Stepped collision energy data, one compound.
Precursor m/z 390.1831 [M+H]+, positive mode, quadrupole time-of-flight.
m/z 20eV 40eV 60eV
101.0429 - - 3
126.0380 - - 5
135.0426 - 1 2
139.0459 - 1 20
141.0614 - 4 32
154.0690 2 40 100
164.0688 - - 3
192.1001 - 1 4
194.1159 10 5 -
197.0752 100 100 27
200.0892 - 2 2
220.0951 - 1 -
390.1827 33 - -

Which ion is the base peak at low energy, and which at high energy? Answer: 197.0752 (C9H13N2OS+) and 154.0690 (C8H12NS+), respectively.
Assigned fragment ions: 197.0752 C9H13N2OS+; 154.0690 C8H12NS+; 141.0614 C4H8F3N2+; 139.0459 C4H6F3N2+
Deduce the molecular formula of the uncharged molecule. C18H26F3N3OS
Annotation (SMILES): C(=O)(NCCc1nc(CC)c(C)s1)N1CCC(C(F)(F)F)C2(CCC2)C1
